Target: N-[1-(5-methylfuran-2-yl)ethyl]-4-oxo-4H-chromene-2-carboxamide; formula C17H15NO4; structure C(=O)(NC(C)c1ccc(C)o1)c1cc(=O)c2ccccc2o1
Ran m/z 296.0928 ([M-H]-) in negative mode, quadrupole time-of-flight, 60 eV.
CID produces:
INTENSE: 132.019 / 145.029 / 101.039 / 224.044 / 224.047. MODERATE: 105.037.
Ion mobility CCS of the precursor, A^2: 175.9
